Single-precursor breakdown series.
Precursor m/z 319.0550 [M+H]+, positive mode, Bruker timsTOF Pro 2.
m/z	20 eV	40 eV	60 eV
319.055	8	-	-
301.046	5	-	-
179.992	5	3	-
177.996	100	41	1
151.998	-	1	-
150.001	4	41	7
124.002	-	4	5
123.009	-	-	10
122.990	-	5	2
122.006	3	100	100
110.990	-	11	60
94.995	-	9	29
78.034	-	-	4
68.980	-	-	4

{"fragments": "122.006 C6H4NS+", "formula": "C15H11FN2O3S", "smiles": "c1c(F)ccc(NC(=O)c2ncoc2-c2cccs2)c1OC"}
